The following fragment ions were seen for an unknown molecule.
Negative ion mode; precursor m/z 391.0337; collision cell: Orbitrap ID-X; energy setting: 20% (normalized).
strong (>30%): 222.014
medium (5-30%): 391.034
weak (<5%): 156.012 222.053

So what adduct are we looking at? [M-H]-. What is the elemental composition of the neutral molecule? C18H17ClN2O2S2. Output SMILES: Cc1nc(-c2ccc(Cl)cc2)sc1CCNS(=O)(=O)c1ccccc1.
